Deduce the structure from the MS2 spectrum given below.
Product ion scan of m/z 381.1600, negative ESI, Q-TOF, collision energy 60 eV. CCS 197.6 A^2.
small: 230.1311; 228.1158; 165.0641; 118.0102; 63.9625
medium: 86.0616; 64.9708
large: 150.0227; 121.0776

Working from [M-H]-: M = 381.1600 + 1.0073 = 382.1673 Da.
Got 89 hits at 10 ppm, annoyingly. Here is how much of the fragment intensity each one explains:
C17H26N4O4S -0.5 ppm, 100%
C20H22F4N2O +1.2 ppm, 94%
C11H27N8O3PS +2.2 ppm, 100%
C10H23FN10O3S +3.5 ppm, 98%
C14H27FN4O5S -3.5 ppm, 98%
Fragment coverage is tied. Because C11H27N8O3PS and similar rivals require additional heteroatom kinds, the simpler C17H26N4O4S is chosen (-0.5 ppm; RDBE 7).
Annotated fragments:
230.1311 C13H16N3O-, loss of C4H9NO3S
150.0227 C4H8NO3S-, loss of C13H17N3O
121.0776 C7H9N2-, loss of C10H16N2O4S
86.0616 C4H8NO-, loss of C13H17N3O3S
64.9708 HO2S-, loss of C17H24N4O2
63.9625 O2S-, loss of C17H25N4O2
Match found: C17H26N4O4S / O=C(c1[nH]nc2c1CCCC2)N1CCCC(S(=O)(=O)N2CCOCC2)C1
